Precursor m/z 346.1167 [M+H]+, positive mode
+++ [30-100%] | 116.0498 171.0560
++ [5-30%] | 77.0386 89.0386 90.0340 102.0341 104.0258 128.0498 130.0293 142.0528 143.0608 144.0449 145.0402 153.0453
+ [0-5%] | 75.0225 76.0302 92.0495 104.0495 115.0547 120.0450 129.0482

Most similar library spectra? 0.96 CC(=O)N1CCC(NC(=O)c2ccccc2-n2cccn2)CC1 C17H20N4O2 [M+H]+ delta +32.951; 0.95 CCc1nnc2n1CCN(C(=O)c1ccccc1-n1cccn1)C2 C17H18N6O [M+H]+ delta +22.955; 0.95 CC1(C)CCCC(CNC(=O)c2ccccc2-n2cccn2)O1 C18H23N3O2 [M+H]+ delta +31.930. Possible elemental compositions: C18H14F3N3O (+1.5 ppm), C13H25Cl2NO5 (-4.5 ppm), C9H18ClF2N7O3 (-9.7 ppm); 76 CHNOPSFCl formulas within 10 ppm. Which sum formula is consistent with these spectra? C18H14F3N3O. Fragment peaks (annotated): 171.0560 C10H7N2O+; 116.0498 C8H6N+; 89.0386 C7H5+. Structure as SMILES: O=C(NCc1cccc(C(F)(F)F)c1)c1ccccc1-n1cccn1. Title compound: 2-(1H-pyrazol-1-yl)-N-{[3-(trifluoromethyl)phenyl]methyl}benzamide. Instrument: Bruker timsTOF Pro 2. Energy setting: 60 eV. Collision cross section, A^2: 173.8.
